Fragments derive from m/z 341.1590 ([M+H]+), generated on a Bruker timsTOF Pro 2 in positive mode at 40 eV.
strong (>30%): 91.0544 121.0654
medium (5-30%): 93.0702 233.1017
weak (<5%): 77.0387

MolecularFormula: C16H19F3N4O
Candidate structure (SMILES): n1c(N(C)C)cc(C(F)(F)F)nc1N(C)Cc1ccccc1OC
